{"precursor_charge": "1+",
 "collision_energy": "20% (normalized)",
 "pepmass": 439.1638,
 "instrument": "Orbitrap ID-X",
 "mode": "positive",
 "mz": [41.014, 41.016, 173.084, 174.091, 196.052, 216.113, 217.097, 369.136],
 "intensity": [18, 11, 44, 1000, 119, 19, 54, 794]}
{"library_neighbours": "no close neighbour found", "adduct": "[M+H]+", "candidate_formulas": "C14H33Cl2N4O5P (-0.1 ppm), C22H31ClN2OS2 (-0.3 ppm), C22H23ClN6O2 (-1.3 ppm), C16H23F4N6O2P (+2.1 ppm), C15H27F5N4OS2 (+4.3 ppm); 118 CHNOPSFCl formulas within 5 ppm", "formula": "C22H23ClN6O2", "class": "Indoles", "smiles": "COc1ccc2[nH]cc(CCNC(=O)CC(Cn3cnnn3)c3ccc(Cl)cc3)c2c1"}
